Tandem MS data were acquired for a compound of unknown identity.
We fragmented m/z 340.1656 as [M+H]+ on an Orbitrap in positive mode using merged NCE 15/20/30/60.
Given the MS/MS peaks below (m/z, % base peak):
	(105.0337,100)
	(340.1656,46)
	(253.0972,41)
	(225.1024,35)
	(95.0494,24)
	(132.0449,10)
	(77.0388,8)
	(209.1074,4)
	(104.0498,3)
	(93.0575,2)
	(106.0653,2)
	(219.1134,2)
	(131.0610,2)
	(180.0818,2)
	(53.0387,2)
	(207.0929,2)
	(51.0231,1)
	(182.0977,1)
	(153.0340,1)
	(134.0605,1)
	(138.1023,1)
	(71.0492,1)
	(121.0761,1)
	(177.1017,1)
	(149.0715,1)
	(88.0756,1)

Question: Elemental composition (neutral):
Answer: C19H21N3O3
Question: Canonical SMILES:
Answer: O=C(NC(Cc1cccnc1)C(=O)NC1CCOC1)c1ccccc1
